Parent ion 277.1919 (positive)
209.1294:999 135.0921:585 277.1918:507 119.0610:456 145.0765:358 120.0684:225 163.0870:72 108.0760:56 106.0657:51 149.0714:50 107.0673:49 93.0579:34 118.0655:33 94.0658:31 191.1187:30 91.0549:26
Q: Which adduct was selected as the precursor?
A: [M+H]+
Q: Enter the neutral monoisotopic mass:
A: 276.1838
Q: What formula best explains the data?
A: C16H24N2O2
Q: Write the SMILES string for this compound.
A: CCOCC(=O)Nc1ccccc1N(C)C1CCCC1
Q: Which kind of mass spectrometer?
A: Bruker timsTOF Pro 2
Q: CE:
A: 20/40/60 eV combined
Q: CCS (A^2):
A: 166.2
